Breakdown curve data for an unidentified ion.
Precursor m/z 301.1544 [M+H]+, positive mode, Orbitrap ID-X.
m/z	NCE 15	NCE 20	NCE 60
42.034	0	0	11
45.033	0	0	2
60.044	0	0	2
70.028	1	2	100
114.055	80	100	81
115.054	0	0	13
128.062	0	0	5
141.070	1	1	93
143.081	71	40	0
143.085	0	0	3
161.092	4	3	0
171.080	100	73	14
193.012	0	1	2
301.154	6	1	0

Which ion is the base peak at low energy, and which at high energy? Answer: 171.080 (C12H11O+) and 70.028 (C3H4NO+), respectively.
Fragments: 171.080 C12H11O+, 143.081 C6H11N2O2+, 141.070 C11H9+, 115.054 C9H7+, 114.055 C5H8NO2+, 70.028 C3H4NO+, 42.034 C2H4N+
Formula: C17H20N2O3
Name: N-[(2-methoxynaphthalen-1-yl)methyl]morpholine-4-carboxamide
Smiles: COc1ccc2ccccc2c1CNC(=O)N1CCOCC1
